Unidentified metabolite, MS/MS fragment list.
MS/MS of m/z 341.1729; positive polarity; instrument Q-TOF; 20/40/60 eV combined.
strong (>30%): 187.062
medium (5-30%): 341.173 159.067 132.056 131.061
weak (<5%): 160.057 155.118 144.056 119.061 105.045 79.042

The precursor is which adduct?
[M+H]+
What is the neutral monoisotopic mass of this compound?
340.1648
Formula, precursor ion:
C17H21N6O2+
Q: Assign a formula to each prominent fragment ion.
187.062 C9H7N4O+; 159.067 C8H7N4+; 132.056 C7H6N3+; 105.045 C6H5N2+; 79.042 C5H5N+
Note: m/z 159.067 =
C8H7N4+
Loss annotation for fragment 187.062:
C8H14N2O
What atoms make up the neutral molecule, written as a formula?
C17H20N6O2
What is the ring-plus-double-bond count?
11
What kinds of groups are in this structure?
lactam; urea; pyridine; piperidine; pyrazole
Translate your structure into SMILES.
CN1CC2C(CCCN2C(=O)Nc2cnn(-c3ccncc3)c2)C1=O
